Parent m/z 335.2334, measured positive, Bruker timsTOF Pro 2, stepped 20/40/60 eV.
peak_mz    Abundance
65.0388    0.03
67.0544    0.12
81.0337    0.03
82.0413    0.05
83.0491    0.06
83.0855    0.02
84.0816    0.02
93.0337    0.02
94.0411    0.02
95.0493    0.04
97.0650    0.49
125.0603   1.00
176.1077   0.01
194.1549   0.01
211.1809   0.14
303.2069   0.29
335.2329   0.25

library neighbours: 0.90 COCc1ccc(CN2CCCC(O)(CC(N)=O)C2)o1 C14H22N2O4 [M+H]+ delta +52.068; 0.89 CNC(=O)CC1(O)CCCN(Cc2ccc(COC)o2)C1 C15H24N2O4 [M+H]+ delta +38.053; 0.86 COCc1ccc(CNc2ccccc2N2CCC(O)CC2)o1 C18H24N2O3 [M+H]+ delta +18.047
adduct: [M+H]+
neutral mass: 334.2256
formula: C19H30N2O3
fragments: 303.2069 C18H27N2O2+, 211.1809 C12H23N2O+, 125.0603 C7H9O2+, 97.0650 C6H9O+, 95.0493 C6H7O+, 83.0491 C5H7O+, 82.0413 C5H6O+, 67.0544 C5H7+
neutral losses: CH4O (methanol) to 303.2069
groups: amide, methoxy, tertiary amine, piperidine, furan
smiles: COCc1ccc(CN2CCC(NC(=O)C3CCCCC3)CC2)o1
name: N-(1-{[5-(methoxymethyl)furan-2-yl]methyl}piperidin-4-yl)cyclohexanecarboxamide
